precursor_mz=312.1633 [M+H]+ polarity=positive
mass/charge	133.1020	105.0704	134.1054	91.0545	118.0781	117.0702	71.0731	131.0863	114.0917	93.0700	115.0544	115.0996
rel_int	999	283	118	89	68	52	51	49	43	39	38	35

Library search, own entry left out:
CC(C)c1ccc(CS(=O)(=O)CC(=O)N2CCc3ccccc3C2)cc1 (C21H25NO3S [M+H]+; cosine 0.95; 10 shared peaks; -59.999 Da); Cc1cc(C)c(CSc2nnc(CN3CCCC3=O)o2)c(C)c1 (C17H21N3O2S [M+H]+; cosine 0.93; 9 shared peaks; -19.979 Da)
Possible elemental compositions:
C16H25NO3S (+1.6 ppm), C13H26FNO4S (-2.0 ppm), C10H26N5O2PS (+5.0 ppm), C14H22FN5S (-6.3 ppm); 24 CHNOPSFCl formulas within 10 ppm
What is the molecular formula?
C16H25NO3S
Can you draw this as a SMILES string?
c1(C)c(C)cc(C)c(C)c1S(=O)(=O)N1CC(C)OC(C)C1
MS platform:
Bruker timsTOF Pro 2
CE:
40 eV
Collision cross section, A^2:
168.0
